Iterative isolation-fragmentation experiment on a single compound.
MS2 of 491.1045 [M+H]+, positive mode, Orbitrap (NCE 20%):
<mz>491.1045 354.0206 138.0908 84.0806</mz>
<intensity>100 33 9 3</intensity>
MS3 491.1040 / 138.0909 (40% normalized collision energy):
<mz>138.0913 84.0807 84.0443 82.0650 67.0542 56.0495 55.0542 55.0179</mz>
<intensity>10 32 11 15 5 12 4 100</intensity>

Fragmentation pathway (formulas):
C23H22Cl2FN4O3+, minus C15H10Cl2FN3O2 gives C8H12NO+
{"formula": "C23H21Cl2FN4O3", "class": "Organoheterocyclic compounds > Diazanaphthalenes > Benzodiazines", "name": "Poziotinib", "smiles": "C=CC(=O)N1CCC(Oc2cc3c(Nc4ccc(Cl)c(Cl)c4F)ncnc3cc2OC)CC1"}
